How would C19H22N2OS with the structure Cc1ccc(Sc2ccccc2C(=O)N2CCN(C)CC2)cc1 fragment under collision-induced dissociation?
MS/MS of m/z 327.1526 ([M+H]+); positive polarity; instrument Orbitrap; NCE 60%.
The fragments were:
>30% | 184.034 227.052
5-30% | 212.029
<5% | 197.042
